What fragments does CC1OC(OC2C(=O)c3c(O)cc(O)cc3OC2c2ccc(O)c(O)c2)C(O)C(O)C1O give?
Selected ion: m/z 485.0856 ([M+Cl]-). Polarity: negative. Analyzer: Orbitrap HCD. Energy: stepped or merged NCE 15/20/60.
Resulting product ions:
mz,intensity,formula
65.003,9,C4HO-
83.013,5,C4H3O2-
107.013,23,C6H3O2-
123.044,5,C7H7O2-
125.024,27,C6H5O3-
150.031,19,C8H6O3-
151.003,100,C7H3O4-
151.039,37,C8H7O3-
152.011,25,C7H4O4-
153.018,3,C7H5O4-
175.039,5,C10H7O3-
177.018,5,C9H5O4-
178.998,18,C8H3O5-
180.006,9,C8H4O5-
199.039,4,C12H7O3-
217.050,5,C12H9O4-
241.050,4,C14H9O4-
285.040,41,C15H9O6-
303.051,28,
449.109,70,
